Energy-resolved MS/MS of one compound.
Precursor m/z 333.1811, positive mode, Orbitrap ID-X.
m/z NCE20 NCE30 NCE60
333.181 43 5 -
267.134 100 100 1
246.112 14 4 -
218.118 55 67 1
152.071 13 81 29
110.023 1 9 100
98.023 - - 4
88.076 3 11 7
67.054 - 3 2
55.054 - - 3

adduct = [M+H]+
fragments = 267.134 C13H19N2O4+, 246.112 C14H16NO3+, 218.118 C13H16NO2+, 152.071 C8H10NO2+, 88.076 C4H10NO+
formula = C18H24N2O4
smiles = CCCC(C(=O)N1CCOCC1)N1C(=O)C2C3C=CC(C3)C2C1=O
